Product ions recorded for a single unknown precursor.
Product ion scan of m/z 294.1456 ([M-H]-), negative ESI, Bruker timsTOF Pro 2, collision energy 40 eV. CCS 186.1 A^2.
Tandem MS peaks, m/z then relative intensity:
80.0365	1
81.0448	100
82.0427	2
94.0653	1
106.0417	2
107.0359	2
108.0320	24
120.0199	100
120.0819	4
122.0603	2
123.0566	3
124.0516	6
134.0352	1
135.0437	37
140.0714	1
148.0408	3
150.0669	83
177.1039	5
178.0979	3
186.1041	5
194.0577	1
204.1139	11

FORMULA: C14H21N3O4
SMILES: CCOC1CC(NC(=O)c2cc(C)[nH]n2)(C(=O)O)C1(C)C
